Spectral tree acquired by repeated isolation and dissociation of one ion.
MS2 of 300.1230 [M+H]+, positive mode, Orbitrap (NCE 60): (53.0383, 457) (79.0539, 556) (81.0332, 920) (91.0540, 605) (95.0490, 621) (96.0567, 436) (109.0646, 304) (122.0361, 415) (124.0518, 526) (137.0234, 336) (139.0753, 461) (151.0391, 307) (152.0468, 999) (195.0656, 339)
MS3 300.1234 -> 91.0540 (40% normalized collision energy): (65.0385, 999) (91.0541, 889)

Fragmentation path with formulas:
C17H18NO4+ -(C10H11NO4)-> C7H7+
Candidate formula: C17H17NO4
Give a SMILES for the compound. O=C(O)CC(NC(=O)OCc1ccccc1)c1ccccc1
Name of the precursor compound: 3-{[(benzyloxy)carbonyl]amino}-3-phenylpropanoic acid
